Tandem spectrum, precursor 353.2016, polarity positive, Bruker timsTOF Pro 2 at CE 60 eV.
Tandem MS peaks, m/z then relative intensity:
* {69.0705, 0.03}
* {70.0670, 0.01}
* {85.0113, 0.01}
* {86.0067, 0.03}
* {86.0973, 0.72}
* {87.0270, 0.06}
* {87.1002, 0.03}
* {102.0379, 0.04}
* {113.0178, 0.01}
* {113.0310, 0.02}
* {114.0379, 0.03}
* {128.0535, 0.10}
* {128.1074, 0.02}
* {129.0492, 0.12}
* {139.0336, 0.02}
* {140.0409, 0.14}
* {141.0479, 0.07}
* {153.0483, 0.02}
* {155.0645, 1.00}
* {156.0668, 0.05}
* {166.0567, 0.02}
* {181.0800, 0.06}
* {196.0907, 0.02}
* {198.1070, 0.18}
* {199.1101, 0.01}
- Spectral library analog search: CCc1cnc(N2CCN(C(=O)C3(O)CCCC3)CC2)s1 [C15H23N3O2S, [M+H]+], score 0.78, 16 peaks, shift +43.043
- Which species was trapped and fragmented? [M+H]+
- Calc. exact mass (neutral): 352.1933
- Candidate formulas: C15H33N2O3PS (-1.8 ppm), C17H28N4O2S (+2.9 ppm), C24H29Cl (-4.1 ppm), C14H30Cl2N6 (+9.7 ppm); 36 CHNOPSFCl formulas within 10 ppm
- Which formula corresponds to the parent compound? C17H28N4O2S
- Determine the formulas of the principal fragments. 198.1070 C9H16N3S+; 181.0800 C9H13N2S+; 155.0645 C7H11N2S+; 141.0479 C6H9N2S+; 140.0409 C6H8N2S+; 129.0492 C5H9N2S+; 114.0379 C5H8NS+; 86.0973 C5H12N+
- Characteristic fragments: 86.0973 = leucine/isoleucine immonium
- Compound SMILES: CCc1cnc(N2CCN(C(=O)C(NC(C)=O)C(C)CC)CC2)s1
